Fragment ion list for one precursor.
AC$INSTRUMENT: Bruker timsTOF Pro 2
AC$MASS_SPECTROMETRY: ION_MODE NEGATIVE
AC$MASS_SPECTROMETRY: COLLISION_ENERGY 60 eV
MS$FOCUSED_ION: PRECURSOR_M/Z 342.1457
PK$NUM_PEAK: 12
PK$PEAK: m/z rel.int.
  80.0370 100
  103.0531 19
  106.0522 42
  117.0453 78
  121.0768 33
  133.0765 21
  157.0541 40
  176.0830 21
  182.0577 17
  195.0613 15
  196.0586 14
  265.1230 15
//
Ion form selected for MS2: [M-H]-. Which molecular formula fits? C18H21N3O4. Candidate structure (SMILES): O=C(c1cccc(COC)c1)N1CCCCC1c1[nH]ncc1C(=O)O. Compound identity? 5-{1-[3-(methoxymethyl)benzoyl]piperidin-2-yl}-1H-pyrazole-4-carboxylic acid.
